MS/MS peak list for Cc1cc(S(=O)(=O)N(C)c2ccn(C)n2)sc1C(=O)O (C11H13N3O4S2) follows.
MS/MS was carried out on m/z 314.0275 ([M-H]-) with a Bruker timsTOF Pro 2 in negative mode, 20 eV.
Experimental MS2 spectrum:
[159.9647,6]
[160.9745,19] <C5H5O2S2->
[270.0376,100] <C10H12N3O2S2->
CCS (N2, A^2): 178.4
